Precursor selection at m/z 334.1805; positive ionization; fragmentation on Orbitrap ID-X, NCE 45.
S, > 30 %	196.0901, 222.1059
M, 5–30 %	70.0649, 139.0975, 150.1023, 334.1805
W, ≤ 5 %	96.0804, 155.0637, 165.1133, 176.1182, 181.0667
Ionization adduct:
[M+H]+
Best-fit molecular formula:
C15H23N7S
Fragment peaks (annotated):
222.1059 C11H16N3S+, 196.0901 C9H14N3S+, 150.1023 C8H12N3+
Double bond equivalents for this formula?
8
What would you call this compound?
4-ethyl-2-(methylsulfanyl)-6-{4-[2-(2H-1,2,3-triazol-2-yl)ethyl]piperazin-1-yl}pyrimidine
Tentative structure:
CCc1cc(N2CCN(CCn3nccn3)CC2)nc(SC)n1
